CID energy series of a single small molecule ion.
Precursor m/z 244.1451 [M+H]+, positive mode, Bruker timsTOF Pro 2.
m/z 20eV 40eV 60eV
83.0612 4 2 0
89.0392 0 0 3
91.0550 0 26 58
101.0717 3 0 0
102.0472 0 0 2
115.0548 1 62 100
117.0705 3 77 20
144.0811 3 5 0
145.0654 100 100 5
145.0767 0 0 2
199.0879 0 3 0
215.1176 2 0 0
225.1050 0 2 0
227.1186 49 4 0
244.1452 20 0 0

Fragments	227.1186 C14H15N2O+, 117.0705 C9H9+, 115.0548 C9H7+, 91.0550 C7H7+
Formula	C14H17N3O
Smiles	NCCCc1noc(-c2ccc3c(c2)CCC3)n1
